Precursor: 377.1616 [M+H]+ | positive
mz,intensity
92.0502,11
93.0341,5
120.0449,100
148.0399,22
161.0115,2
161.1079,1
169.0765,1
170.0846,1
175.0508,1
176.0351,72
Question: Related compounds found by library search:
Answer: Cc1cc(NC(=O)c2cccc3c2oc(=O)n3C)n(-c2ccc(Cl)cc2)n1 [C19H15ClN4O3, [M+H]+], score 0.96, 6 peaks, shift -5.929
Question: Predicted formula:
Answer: C21H20N4O3
Question: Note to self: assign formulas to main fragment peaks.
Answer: 176.0351 C9H6NO3+, 148.0399 C8H6NO2+, 120.0449 C7H6NO+
Question: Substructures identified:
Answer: amide; benzene ring; pyrazole
Question: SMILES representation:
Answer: Cc1cc(C)cc(-n2nc(C)cc2NC(=O)c2cccc3c2oc(=O)n3C)c1
Question: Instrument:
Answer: Bruker timsTOF Pro 2
Question: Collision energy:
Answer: 60 eV
Question: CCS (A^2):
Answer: 189.3
